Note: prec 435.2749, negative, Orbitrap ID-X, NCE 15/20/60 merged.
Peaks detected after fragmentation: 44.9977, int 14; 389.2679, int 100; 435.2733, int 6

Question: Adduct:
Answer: [M+HCOO]-
Question: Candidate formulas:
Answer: C24H38O4 (-0.8 ppm), C18H39N4O3P (+1.8 ppm), C17H38N6O2S (-2.6 ppm), C25H39FS (+2.7 ppm), C25H34N4 (-4.2 ppm); 11 CHNOPSFCl formulas within 5 ppm
Question: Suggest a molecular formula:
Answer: C24H38O4
Question: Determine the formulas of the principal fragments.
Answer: 389.2679 C24H37O4-, 44.9977 CHO2-
Question: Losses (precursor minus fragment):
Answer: CH2O2 (formic acid from the adduct) to 389.2679
Question: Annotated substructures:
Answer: carboxylic acid, ketone, alcohol, steroid-type tetracycle
Question: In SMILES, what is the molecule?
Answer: C12CC(=O)C3C(CCC4(C)C(C(C)CCC(=O)O)CCC34)C1(C)CCC(O)C2
Question: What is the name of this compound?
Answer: 3a,7k-chenodeoxy-cholic-acid
